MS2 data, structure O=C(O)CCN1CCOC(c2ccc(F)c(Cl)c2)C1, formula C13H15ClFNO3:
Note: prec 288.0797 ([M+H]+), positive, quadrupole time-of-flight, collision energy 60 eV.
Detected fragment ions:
strong (>30%): 148.0564 [C9H7FN+] 182.0177 [C9H6ClFN+]
medium (5-30%): 101.0396 120.0381 [C8H5F+] 133.0462 [C9H6F+] 143.0065 [C7H5ClF+] 156.0142 [C8H6ClF+] 157.0221 [C8H7ClF+]
